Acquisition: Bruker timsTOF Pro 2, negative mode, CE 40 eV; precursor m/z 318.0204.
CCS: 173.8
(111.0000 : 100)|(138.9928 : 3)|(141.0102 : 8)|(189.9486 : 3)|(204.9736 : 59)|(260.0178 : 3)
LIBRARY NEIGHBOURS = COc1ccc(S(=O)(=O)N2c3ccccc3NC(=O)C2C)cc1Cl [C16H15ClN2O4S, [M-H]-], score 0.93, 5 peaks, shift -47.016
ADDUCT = [M-H]-
CANDIDATE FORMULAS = C12H14ClNO5S (-1.4 ppm), C11H12ClFN3O3P (-3.8 ppm), C7H7F5N5O2P (+6.0 ppm); 80 CHNOPSFCl formulas within 10 ppm
FORMULA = C12H14ClNO5S
GROUPS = carboxylic acid, methoxy, sulfonamide, benzene ring, aryl chloride
SMILES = C=CCN(CC(=O)O)S(=O)(=O)c1ccc(OC)c(Cl)c1
